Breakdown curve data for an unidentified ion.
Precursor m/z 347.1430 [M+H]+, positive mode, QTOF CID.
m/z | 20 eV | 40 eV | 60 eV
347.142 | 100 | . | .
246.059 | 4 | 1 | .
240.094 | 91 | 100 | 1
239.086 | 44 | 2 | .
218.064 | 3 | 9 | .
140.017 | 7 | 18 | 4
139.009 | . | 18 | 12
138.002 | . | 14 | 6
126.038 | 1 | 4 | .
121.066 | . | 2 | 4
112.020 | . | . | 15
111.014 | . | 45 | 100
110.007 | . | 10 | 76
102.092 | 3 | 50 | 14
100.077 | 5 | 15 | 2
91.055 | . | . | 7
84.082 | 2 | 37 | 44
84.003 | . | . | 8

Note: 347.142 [C18H23N2O3S+] is the top peak at low CE, replaced by 111.014 [C5H5NS+] once the energy is high.
FRAGMENTS	240.094 C11H16N2O2S+; 239.086 C11H15N2O2S+; 140.017 C6H6NOS+; 139.009 C6H5NOS+; 138.002 C6H4NOS+; 111.014 C5H5NS+; 110.007 C5H4NS+; 102.092 C5H12NO+
FORMULA	C18H22N2O3S
SMILES	CCC1(O)CN(C(=O)Cc2csc(COc3ccc(C)cc3)n2)C1
